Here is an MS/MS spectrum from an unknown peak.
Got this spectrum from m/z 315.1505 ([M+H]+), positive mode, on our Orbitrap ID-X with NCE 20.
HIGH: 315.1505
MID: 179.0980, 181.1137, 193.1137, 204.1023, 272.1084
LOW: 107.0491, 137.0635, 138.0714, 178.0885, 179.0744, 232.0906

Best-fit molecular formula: C18H19FN2O2
Contained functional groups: amide; aniline nitrogen; benzene ring; piperazine; aryl fluoride
Suggested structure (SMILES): O=C(COc1ccccc1)N1CCN(c2ccccc2F)CC1
